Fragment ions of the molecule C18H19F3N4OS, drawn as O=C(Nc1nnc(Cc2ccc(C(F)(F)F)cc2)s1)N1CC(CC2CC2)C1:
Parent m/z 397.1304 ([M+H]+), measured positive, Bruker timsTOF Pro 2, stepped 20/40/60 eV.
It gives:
67.054 [14] [C5H7+] 77.039 [4] [C6H5+] 81.070 [3] [C6H9+] 83.990 [2] [C3H2NS+] 85.970 [6] 91.054 [4] [C7H7+] 93.070 [8] [C7H9+] 95.086 [26] [C7H11+] 112.113 [33] [C7H14N+] 138.092 [2] [C8H12NO+] 139.992 [12] [C4H2N3OS+] 159.042 [18] [C8H6F3+] 266.020 [4] [C11H6F2N3OS+] 286.026 [77] [C11H7F3N3OS+] 288.023 [6] 397.132 [100] [C18H20F3N4OS+]
Ion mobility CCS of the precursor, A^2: 201.8
